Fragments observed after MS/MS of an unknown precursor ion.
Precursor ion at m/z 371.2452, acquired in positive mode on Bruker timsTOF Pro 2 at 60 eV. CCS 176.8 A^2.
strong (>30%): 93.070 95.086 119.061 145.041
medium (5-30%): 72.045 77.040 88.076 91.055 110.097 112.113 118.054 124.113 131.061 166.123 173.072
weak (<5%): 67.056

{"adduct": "[M+H]+", "neutral_mass": "370.2369", "precursor_ion": "C21H31N4O2+", "fragments": "173.072 C10H9N2O+, 166.123 C10H16NO+, 131.061 C8H7N2+, 119.061 C7H7N2+, 95.086 C7H11+, 93.070 C7H9+, 91.055 C7H7+, 72.045 C3H6NO+", "formula": "C21H30N4O2", "groups": "amide; tertiary amine; benzene ring; morpholine; imidazole", "smiles": "O=C(CCn1cnc2ccccc21)NCC1(N2CCOCC2)CCCCC1"}
